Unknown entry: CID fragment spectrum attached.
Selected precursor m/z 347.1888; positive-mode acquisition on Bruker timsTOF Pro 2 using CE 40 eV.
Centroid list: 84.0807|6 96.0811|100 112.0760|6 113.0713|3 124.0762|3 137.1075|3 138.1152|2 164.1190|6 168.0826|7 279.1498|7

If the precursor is [M+H]+, then M = 347.1888 - 1.0073 = 346.1815 Da.
42 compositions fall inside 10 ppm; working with C18H23FN4O2 (+2.9 ppm; RDBE 9).
The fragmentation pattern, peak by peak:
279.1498 C15H20FN2O2+, loss of C3H4N2
168.0826 C9H11FNO+, loss of C9H13N3O
113.0713 C5H9N2O+, loss of C13H15FN2O
112.0760 C6H10NO+, loss of C12H14FN3O
96.0811 C6H10N+, loss of C12H14FN3O2
84.0807 C5H10N+, loss of C13H14FN3O2
Structural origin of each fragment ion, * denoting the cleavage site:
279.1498 *CC1CCCN1CC(=O)NCCOc1ccc(F)cc1
112.0760 *C(=O)CN1CCCC1*
96.0811 *CC1CCCN1C*
Pretty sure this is N-[2-(4-fluorophenoxy)ethyl]-2-{2-[(1H-pyrazol-1-yl)methyl]pyrrolidin-1-yl}acetamide, C18H23FN4O2, SMILES O=C(CN1CCCC1Cn1cccn1)NCCOc1ccc(F)cc1.
Similar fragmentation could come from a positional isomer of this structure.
